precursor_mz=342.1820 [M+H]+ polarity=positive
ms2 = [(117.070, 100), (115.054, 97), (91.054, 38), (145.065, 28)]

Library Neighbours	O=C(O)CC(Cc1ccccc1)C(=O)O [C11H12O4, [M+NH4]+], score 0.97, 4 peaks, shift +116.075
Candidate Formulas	C19H23N3O3 (+2.3 ppm), C17H20FN7 (-5.0 ppm), C16H27N3O3S (-7.6 ppm); 41 CHNOPSFCl formulas within 10 ppm
Formula	C19H23N3O3
Precursor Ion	C19H24N3O3+
Smiles	Cc1noc(C(NC(=O)c2cccc3c2CCC3)C2CCOCC2)n1
Instrument	Bruker timsTOF Pro 2
Collision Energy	60 eV
Ccs	184.1
